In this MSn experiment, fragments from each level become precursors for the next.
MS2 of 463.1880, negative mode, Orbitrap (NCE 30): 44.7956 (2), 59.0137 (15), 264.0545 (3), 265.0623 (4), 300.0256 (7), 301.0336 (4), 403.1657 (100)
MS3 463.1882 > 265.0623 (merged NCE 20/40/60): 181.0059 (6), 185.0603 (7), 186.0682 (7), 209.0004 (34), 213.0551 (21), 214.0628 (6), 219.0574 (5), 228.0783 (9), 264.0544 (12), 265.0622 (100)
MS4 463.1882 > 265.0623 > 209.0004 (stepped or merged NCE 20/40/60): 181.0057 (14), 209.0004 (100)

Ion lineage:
C25H32ClO6- -(C11H18O3)-> C14H14ClO3- -(C4H8)-> C10H6ClO3-
- Which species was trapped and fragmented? [M-H]-
- Write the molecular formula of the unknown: C25H33ClO6
- SMILES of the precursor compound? C(C=C(C)C(CC1(C)C(C)CCC(=O)C1C)OC(C)=O)c1c(O)c(Cl)c(C)c(C=O)c1O
